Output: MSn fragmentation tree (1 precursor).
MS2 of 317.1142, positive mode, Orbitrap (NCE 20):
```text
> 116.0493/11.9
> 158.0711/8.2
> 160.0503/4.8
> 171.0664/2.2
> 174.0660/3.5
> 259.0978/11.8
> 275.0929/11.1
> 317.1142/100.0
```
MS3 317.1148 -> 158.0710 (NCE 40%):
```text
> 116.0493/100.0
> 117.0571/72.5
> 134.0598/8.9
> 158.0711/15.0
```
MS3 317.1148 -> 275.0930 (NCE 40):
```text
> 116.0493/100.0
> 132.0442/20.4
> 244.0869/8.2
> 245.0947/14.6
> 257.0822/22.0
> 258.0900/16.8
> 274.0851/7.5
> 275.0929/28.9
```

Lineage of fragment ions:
C17H13N6O+ -(CH2N2)-> C16H11N4O+
- How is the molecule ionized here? [M+H]+
- What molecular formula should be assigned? C17H12N6O
- Connectivity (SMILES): N#Cc1ccccc1Cn1c(-c2nonc2N)nc2ccccc21
